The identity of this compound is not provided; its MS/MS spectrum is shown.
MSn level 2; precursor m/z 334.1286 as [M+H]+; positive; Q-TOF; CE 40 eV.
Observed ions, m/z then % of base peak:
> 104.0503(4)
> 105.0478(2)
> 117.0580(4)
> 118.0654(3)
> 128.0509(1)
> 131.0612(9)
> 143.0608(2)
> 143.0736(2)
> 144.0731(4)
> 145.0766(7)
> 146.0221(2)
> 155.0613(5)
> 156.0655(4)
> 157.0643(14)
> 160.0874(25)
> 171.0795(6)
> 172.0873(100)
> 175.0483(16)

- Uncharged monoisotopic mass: 333.1201
- The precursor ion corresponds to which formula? C16H15F3N5+
- Dominant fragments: 175.0483 C7H6F3N2+; 172.0873 C10H10N3+; 171.0795 C10H9N3+; 160.0874 C9H10N3+; 157.0643 C9H7N3+
- Determine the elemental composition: C16H14F3N5
- Functional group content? aniline nitrogen, pyridine, pyrazole, trifluoromethyl
- Structure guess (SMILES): Cn1cc(CNc2cc(C(F)(F)F)ccn2)c(-c2ccncc2)n1
